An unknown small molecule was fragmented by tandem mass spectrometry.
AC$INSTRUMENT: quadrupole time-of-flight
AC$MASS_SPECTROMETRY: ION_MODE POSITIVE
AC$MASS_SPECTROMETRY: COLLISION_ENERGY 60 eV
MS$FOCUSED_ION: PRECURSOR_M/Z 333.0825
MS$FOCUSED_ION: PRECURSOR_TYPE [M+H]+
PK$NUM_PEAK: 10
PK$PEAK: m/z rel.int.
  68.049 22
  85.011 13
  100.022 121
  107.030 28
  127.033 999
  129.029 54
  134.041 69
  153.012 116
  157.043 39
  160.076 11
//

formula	C15H13FN4O2S
smiles	N#Cc1ccc(F)c(CNC(=O)Nc2nc3c(s2)COCC3)c1
